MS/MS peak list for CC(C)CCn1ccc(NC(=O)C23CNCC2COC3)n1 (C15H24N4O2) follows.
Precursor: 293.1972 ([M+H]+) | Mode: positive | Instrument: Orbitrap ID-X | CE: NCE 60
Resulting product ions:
#Product m/z | height | label
44.049 | 78 | C2H6N+
55.054 | 55 | C4H7+
67.054 | 28 | C5H7+
82.065 | 56 | C5H8N+
83.049 | 100 | C5H7O+
84.055 | 64 | C3H6N3+
111.044 | 70 | C6H7O2+
154.133 | 71 | C8H16N3+
